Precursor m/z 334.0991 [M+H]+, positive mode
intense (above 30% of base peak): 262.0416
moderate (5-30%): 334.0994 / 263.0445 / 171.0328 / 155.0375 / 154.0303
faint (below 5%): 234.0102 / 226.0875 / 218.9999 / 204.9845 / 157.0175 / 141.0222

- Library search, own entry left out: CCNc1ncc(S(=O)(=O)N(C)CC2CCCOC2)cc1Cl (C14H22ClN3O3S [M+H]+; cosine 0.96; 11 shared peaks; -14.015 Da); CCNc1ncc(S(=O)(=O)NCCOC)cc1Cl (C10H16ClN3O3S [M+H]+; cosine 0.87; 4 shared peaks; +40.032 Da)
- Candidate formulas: C13H20ClN3O3S (+1.3 ppm), C8H15ClF3N7O2 (-2.9 ppm), C11H19N5O3S2 (-3.3 ppm), C11H16F5N3OS (-4.8 ppm); 73 CHNOPSFCl formulas within 10 ppm
- Predicted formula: C13H20ClN3O3S
- Resolved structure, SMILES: CCNc1ncc(S(=O)(=O)N(C)CC2CCOC2)cc1Cl
- Name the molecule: 5-chloro-6-(ethylamino)-N-methyl-N-[(oxolan-3-yl)methyl]pyridine-3-sulfonamide
- MS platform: Bruker timsTOF Pro 2
- Which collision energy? 40 eV
- Collision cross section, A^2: 175.5
